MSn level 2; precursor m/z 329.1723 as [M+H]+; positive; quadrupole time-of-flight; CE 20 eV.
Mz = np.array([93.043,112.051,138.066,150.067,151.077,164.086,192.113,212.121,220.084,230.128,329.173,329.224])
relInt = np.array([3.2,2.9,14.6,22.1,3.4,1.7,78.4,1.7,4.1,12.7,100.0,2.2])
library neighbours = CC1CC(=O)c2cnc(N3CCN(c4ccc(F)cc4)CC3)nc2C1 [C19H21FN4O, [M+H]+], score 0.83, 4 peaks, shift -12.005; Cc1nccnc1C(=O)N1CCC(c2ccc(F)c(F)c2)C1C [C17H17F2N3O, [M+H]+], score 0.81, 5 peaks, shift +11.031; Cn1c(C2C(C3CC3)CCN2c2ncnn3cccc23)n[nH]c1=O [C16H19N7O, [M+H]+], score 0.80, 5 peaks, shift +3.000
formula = C16H20N6O2
fragments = 192.113 C10H14N3O+, 150.067 C7H8N3O+, 138.066 C6H8N3O+
name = 3-[3-cyclopropyl-1-(4-methylpyrimidine-2-carbonyl)pyrrolidin-2-yl]-4-methyl-4,5-dihydro-1H-1,2,4-triazol-5-one
smiles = C1CC(C2CC2)C(c2n[nH]c(=O)n2C)N1C(=O)c1nccc(C)n1
